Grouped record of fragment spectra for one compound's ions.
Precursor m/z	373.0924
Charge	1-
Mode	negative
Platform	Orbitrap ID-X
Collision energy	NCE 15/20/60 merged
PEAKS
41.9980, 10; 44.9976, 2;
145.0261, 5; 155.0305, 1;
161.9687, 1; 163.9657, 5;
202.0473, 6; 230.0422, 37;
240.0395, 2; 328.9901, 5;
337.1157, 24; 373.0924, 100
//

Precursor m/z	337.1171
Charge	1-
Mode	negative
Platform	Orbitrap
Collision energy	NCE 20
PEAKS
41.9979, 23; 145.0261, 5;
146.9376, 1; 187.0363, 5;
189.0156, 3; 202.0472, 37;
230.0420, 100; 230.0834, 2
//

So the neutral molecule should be 338.1230 from 373.0924 as [M+Cl]-; 338.1244 from 337.1171 as [M-H]-.
formula: C17H17F3N2O2
fragments: from the [M+Cl]- precursor, 337.1157 C17H16F3N2O2-; 145.0261 C7H4F3-; 41.9980 CNO-
smiles: C(O)(CNC(=O)Nc1ccc(C)cc1)c1ccc(C(F)(F)F)cc1
